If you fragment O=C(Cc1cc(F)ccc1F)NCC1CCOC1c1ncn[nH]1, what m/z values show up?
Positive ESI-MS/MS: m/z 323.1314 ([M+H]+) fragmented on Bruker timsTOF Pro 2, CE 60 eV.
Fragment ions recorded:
{"mz_values": [78.0344, 83.0492, 95.0607, 122.0718, 124.0874, 127.0357, 134.0714, 152.0825], "intensity_values": [20, 16, 15, 64, 11, 100, 12, 16], "assignment": ["C5H4N+", "C5H7O+", "", "C6H8N3+", "C6H10N3+", "C7H5F2+", "C7H8N3+", ""]}
Ion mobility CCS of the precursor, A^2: 171.5
